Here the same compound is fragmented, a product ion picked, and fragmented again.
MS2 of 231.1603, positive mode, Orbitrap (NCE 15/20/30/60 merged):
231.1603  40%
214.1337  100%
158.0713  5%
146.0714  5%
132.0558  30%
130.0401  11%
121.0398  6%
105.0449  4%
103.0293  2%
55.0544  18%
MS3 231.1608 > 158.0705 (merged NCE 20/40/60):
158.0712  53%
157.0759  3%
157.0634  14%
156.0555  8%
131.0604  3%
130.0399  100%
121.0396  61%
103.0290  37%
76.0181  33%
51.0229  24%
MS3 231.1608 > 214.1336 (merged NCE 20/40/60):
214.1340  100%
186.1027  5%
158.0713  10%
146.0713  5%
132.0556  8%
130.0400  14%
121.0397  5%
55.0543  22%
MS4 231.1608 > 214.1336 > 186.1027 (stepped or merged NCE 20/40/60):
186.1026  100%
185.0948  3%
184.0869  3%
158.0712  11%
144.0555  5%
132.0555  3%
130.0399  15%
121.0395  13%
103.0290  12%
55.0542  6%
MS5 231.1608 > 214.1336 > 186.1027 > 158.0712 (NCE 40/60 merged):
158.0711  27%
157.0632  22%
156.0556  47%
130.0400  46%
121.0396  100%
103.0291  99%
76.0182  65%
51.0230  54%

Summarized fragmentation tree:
C13H19N4+ -(C4H11N)-> C9H8N3+
C13H19N4+ -(H3N)-> C13H16N3+ -(C2H4)-> C11H12N3+ -(C2H4)-> C9H8N3+
1. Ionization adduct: [M+H]+
2. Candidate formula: C13H18N4
3. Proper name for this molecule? 5-[4-(2-aminoethyl)piperidin-1-yl]pyridine-2-carbonitrile
4. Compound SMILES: N#Cc1ccc(N2CCC(CCN)CC2)cn1
